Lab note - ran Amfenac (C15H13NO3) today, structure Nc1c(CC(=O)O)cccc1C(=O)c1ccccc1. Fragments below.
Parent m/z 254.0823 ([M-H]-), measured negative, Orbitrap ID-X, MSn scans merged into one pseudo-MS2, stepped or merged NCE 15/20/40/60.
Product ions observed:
over 30%: m/z 210.0917 [C14H12NO-] 208.0762 [C14H10NO-]
5 to 30%: m/z 192.0814 [C14H10N-] 182.0971 [C13H12N-] 180.0816 [C13H10N-] 132.0453 [C8H6NO-] 41.9983
up to 5%: m/z 207.0685
